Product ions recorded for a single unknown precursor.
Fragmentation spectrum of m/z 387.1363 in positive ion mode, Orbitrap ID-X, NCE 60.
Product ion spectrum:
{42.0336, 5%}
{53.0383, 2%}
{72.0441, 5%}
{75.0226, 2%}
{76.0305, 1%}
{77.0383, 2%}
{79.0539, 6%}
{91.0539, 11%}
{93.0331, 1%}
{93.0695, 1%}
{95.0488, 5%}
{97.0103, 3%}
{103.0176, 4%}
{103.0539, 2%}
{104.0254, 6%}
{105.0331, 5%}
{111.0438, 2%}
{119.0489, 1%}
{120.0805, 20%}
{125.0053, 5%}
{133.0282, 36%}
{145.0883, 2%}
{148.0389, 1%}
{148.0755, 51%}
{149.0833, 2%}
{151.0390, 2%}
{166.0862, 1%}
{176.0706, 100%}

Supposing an [M+H]+ ion, M works out to 387.1363 - 1.0073 = 386.1290 Da.
73 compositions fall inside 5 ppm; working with C20H22N2O4S (-2.6 ppm; RDBE 11).
Key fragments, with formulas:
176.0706 C10H10NO2+, loss of C10H13NO2S
148.0755 C9H10NO+, loss of C11H13NO3S
133.0282 C8H5O2+, loss of C12H18N2O2S
120.0805 C8H10N+, loss of C12H13NO4S
104.0254 C7H4O+, loss of C13H19N2O3S
91.0539 C7H7+, loss of C13H16N2O4S
79.0539 C6H7+, loss of C14H16N2O4S
Fragmentation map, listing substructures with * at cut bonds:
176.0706 *C(=O)c1cccc(C(=O)N(C)C)c1
148.0755 *c1cccc(C(=O)N(C)C)c1
133.0282 *C(=O)c1cccc(C(*)=O)c1
79.0539 *c1ccccc1
Match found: C20H22N2O4S / CN(C)C(=O)c1cccc(C(=O)NC2CC(S(=O)(=O)c3ccccc3)C2)c1
